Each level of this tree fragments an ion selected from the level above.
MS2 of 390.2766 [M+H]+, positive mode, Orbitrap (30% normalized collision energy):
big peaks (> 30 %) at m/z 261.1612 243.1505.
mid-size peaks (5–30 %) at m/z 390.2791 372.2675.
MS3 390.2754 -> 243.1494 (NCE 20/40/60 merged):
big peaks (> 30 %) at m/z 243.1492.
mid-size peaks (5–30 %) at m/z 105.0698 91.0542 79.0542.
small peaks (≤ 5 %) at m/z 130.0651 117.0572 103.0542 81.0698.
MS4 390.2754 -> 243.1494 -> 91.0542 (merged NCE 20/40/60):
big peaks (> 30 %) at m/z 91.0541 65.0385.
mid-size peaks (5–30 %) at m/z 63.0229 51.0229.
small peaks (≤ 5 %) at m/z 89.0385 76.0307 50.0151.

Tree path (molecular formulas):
C22H36N3O3+ -(C7H17NO2)-> C15H19N2O+ -(C8H12N2O)-> C7H7+
Chemical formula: C22H35N3O3
Top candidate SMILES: CC1CC(CNC(=O)NCC2CCN(CC(O)c3ccccc3)CC2)CCO1
